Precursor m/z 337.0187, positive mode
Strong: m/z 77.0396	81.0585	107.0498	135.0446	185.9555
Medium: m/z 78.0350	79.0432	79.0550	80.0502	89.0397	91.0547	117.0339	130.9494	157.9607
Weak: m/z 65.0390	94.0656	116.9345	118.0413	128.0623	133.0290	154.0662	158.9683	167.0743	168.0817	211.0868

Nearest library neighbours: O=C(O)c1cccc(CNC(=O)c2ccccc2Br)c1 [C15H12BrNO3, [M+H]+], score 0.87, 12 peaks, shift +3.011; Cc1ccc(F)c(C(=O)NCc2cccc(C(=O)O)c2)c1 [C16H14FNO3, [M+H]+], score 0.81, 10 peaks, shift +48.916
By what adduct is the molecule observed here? [M+H]+
Best-fit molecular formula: C14H13BrN2O3
Give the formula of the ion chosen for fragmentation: C14H14BrN2O3+
SMILES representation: Cn1cc(Br)cc1C(=O)NCc1cccc(C(=O)O)c1
Instrument: Bruker timsTOF Pro 2
Which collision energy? 60 eV
Collision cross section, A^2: 171.9
